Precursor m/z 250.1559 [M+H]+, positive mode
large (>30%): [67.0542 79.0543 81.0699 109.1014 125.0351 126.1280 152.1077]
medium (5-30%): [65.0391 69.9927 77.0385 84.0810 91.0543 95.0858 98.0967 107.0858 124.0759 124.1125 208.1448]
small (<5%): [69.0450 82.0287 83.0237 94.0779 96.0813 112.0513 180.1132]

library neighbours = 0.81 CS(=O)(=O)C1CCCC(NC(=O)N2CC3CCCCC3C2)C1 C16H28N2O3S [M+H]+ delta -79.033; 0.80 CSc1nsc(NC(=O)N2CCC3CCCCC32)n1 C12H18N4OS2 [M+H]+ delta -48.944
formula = C13H19N3O2
fragments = 152.1077 C9H14NO+, 126.1280 C8H16N+, 125.0351 C5H5N2O2+, 109.1014 C8H13+, 107.0858 C8H11+, 81.0699 C6H9+, 79.0543 C6H7+, 67.0542 C5H7+
smiles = c1(NC(=O)N2CCC3(CCC3)CC2)cc(C)on1
instrument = Bruker timsTOF Pro 2
collision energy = 40 eV
ccs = 158.0
